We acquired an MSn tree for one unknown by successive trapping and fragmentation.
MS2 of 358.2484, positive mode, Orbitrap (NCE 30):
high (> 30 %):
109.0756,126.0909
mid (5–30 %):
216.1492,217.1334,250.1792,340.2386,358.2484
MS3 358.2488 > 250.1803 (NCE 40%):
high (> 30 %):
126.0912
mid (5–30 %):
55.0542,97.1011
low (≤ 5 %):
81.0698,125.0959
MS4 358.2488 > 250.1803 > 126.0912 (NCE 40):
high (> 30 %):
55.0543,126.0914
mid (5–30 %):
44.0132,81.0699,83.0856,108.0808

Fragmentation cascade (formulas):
C21H32N3O2+ -(C6H8N2)-> C15H24NO2+ -(C8H12O)-> C7H12NO+
1. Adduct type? [M+H]+
2. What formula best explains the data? C21H31N3O2
3. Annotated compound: 4-(2-cyclohexylacetamido)-N-[(pyridin-2-yl)methyl]cyclohexane-1-carboxamide
4. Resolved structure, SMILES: c1cccnc1CNC(=O)C1CCC(NC(=O)CC2CCCCC2)CC1
